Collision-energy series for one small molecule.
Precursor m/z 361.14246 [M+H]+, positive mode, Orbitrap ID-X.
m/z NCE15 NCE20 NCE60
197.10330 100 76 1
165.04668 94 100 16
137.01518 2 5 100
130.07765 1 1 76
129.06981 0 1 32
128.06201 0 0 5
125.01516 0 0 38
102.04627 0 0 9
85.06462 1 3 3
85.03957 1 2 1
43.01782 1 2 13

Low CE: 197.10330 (C8H13N4O2+) most intense. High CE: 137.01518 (C8H6Cl+) most intense.
Fragments: 197.10330 C8H13N4O2+; 165.04668 C10H10Cl+; 137.01518 C8H6Cl+; 130.07765 C10H10+; 129.06981 C10H9+; 125.01516 C7H6Cl+; 43.01782 C2H3O+
Formula: C18H21ClN4O2
Smiles: CC1(Cn2cc(C(=O)NC3(c4ccc(Cl)cc4)CCC3)nn2)COC1
